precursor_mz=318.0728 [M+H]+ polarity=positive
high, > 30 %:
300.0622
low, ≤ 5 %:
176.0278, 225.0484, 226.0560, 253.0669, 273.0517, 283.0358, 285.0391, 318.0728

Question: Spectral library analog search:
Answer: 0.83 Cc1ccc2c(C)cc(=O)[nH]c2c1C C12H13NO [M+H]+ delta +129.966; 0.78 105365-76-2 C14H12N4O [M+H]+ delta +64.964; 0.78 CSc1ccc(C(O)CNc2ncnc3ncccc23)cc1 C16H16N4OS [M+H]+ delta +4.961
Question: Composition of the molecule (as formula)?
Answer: C15H15N3OS2
Question: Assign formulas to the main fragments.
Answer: 300.0622 C15H14N3S2+, 253.0669 C14H11N3S+
Question: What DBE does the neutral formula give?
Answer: 10
Question: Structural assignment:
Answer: CSc1ccc(C(O)CNc2ncnc3ccsc23)cc1
Question: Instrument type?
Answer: Orbitrap ID-X
Question: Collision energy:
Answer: NCE 30%
